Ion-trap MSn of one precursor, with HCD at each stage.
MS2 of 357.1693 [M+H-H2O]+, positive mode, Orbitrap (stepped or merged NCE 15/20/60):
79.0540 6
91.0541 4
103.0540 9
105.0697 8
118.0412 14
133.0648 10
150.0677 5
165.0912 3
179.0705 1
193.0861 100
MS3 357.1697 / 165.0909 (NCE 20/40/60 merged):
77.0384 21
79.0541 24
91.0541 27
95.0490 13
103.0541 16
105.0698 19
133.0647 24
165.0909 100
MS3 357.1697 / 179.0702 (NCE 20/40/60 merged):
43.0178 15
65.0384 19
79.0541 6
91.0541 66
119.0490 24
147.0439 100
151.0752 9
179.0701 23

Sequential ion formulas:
C21H25O5+, minus C11H12O3 gives C10H13O2+
C21H25O5+, minus C11H14O2 gives C10H11O3+
- Neutral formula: C21H26O6
- In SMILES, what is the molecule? C=CCc1cc(OC)c(OC(C)C(O)c2ccc(O)c(OC)c2)c(OC)c1
- Proposed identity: Myrislignan
- Common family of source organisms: Myristicaceae
